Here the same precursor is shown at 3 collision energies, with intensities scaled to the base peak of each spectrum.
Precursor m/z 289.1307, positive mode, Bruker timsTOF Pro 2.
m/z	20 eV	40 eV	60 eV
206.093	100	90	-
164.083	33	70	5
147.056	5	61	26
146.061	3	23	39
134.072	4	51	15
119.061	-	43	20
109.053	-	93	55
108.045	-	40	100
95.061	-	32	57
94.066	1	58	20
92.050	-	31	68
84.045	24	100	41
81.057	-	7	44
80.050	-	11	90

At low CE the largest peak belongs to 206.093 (C10H12N3O2+); by high CE, 108.045 (C6H6NO+) is largest.
{"adduct": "[M+H]+", "fragments": "206.093 C10H12N3O2+; 164.083 C8H10N3O+; 147.056 C8H7N2O+; 146.061 C9H8NO+; 119.061 C7H7N2+; 108.045 C6H6NO+; 94.066 C6H8N+; 92.050 C6H6N+", "formula": "C14H16N4O3", "smiles": "Cc1nc(COc2ccc(NC(=O)C3(N)CC3)cc2)no1", "name": "1-amino-N-{4-[(5-methyl-1,2,4-oxadiazol-3-yl)methoxy]phenyl}cyclopropane-1-carboxamide"}
